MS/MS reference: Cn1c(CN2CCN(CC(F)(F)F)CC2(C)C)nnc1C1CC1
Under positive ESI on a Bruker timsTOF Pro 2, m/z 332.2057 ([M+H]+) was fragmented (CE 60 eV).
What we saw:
83.011 : 0.18 (C2H2F3+), 84.081 : 0.37 (C5H10N+), 96.081 : 0.15 (C6H10N+),
98.097 : 0.21 (C6H12N+), 106.047 : 0.24 (C4H6F2N+), 110.022 : 0.79 (C3H3F3N+),
112.037 : 0.17 (C3H5F3N+), 124.037 : 0.36 (C4H5F3N+), 124.088 : 0.19 (C6H10N3+),
126.053 : 0.44 (C4H7F3N+), 165.075 : 0.16 (C7H10F3N+), 166.083 : 1.00 (C7H11F3N+),
167.082 : 0.20, 178.084 : 0.16 (C8H11F3N+), 180.100 : 0.43 (C8H13F3N+),
194.103 : 0.19 (C8H13F3N2+)
